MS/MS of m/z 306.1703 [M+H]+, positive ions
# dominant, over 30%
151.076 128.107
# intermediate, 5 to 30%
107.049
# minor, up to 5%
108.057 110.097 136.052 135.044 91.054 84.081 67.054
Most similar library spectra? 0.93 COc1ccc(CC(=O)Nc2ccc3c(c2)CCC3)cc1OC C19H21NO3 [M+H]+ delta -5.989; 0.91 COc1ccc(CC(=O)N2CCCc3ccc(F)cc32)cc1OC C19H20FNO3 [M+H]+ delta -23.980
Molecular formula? C17H23NO4
Give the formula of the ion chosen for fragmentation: C17H24NO4+
Major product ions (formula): 151.076 C9H11O2+, 128.107 C7H14NO+, 108.057 C7H8O+, 107.049 C7H7O+
Which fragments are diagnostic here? 107.049 = hydroxybenzyl, 91.054 = benzyl/tropylium
Can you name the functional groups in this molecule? amide; methoxy; benzene ring; morpholine
Output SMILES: O1CCN(C(=O)Cc2ccc(OC)c(OC)c2)C2CCCC12
Compound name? 2-(3,4-dimethoxyphenyl)-1-{octahydrocyclopenta[b][1,4]oxazin-4-yl}ethan-1-one
MS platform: Bruker timsTOF Pro 2
CE: 40 eV
Collision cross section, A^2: 175.7
